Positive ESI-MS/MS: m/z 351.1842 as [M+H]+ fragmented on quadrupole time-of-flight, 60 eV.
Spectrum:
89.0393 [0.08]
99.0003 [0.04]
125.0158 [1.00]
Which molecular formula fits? C19H27ClN2O2
Annotate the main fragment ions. 125.0158 C7H6Cl+, 89.0393 C7H5+
Are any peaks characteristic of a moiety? 125.0158 = chlorobenzyl
2D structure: O=C(NC1CCCOCC1)N(Cc1ccccc1Cl)C1CCCC1
